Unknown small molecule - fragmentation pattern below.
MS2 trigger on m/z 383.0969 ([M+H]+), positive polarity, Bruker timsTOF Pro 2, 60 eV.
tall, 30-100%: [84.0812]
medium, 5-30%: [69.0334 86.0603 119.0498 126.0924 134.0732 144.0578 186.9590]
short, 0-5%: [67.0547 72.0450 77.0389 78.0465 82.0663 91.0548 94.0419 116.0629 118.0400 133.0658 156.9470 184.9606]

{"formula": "C17H23BrN2O3", "smiles": "CC(=O)N1CCC(NC(=O)CCCOc2ccc(Br)cc2)CC1"}
